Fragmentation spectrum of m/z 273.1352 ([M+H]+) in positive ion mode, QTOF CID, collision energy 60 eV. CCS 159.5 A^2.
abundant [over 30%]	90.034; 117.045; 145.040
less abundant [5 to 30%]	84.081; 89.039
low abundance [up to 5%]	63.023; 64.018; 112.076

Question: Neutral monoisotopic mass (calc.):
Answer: 272.1273
Question: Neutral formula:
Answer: C14H16N4O2
Question: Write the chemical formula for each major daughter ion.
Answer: 145.040 C8H5N2O+, 117.045 C7H5N2+, 112.076 C6H10NO+, 90.034 C6H4N+, 84.081 C5H10N+
Question: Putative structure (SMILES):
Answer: NC(=O)C1CCCN(C(=O)c2n[nH]c3ccccc23)C1
